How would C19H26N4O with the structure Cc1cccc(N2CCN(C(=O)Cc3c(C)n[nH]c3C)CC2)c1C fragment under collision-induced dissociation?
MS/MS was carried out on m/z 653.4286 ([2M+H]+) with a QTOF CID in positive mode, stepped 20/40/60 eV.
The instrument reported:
327.219:100  284.175:5  206.129:3  191.155:18  109.077:7
